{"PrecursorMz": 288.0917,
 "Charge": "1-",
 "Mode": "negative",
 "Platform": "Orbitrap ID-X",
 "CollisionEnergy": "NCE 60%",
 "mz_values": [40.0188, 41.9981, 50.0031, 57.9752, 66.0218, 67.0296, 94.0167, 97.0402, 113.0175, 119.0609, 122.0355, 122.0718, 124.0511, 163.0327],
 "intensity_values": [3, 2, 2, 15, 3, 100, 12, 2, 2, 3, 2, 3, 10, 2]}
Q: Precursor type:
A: [M-H]-
Q: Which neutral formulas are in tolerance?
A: C9H20FNO6S (-1.9 ppm), C13H15N5OS (-2.6 ppm), C14H16N3O2P (+3.3 ppm); 16 CHNOPSFCl formulas within 5 ppm
Q: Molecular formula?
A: C13H15N5OS
Q: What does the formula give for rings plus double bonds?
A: 9
Q: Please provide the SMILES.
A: n12cc(C)sc1nc(C)c2CN(C)C(=O)c1cn[nH]c1
